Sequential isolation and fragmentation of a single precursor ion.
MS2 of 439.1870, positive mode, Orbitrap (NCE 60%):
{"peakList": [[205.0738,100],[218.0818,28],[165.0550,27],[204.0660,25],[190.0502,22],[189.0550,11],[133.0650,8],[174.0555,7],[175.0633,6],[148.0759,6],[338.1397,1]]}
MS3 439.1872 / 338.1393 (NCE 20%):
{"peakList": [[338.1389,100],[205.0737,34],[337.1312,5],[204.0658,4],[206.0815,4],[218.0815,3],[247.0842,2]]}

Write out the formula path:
C24H27N2O6+, minus C4H7NO2 gives C20H20NO4+
What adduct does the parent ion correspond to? [M+H]+. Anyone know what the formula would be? C24H26N2O6. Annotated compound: Brasiliamide A. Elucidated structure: COc1cc(CC(=CNC(C)=O)N(CC(=O)Cc2ccccc2)C(C)=O)cc2c1OCO2.
